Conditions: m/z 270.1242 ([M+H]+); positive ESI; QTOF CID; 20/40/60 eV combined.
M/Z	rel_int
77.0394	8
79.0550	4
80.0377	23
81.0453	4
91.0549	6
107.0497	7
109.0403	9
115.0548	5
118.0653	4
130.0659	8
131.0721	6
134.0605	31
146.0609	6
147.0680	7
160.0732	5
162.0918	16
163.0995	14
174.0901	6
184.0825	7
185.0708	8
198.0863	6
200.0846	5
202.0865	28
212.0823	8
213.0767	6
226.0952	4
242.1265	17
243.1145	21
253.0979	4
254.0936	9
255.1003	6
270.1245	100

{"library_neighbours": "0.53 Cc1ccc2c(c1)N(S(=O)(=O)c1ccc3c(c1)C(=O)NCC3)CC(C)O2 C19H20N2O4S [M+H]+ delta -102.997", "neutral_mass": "269.1164", "formula": "C15H15N3O2", "fragments": "163.0995 C10H13NO+, 162.0918 C10H12NO+, 134.0605 C8H8NO+, 109.0403 C5H5N2O+, 80.0377 C4H4N2+", "diagnostic_ions": "77.0394 = phenyl", "groups": "amide; benzene ring", "smiles": "Cc1ccc2c(c1)OC(C)CN2C(=O)c1ccnnc1"}
